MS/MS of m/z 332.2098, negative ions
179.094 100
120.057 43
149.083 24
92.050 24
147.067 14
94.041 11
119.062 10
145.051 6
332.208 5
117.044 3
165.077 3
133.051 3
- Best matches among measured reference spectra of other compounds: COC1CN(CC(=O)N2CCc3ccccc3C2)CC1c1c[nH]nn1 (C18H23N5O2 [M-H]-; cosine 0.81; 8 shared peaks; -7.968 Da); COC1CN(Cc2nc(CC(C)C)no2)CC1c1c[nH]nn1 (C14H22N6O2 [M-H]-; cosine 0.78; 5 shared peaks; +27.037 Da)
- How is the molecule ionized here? [M-H]-
- Neutral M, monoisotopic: 333.2165
- Which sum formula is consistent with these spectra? C17H27N5O2
- Major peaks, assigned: 179.094 C8H11N4O-, 149.083 C7H9N4-, 147.067 C7H7N4-, 145.051 C7H5N4-, 120.057 C6H6N3-, 119.062 C7H7N2-, 94.041 C4H4N3-, 92.050 C6H6N-
- So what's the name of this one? N-cyclopentyl-N-cyclopropyl-2-[(3S,4S)-3-methoxy-4-(1H-1,2,3-triazol-4-yl)pyrrolidin-1-yl]acetamide
- Structure, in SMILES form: COC1CN(CC(=O)N(C2CCCC2)C2CC2)CC1c1c[nH]nn1
- MS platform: Bruker timsTOF Pro 2
- Energy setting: 40 eV
- Collision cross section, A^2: 182.2
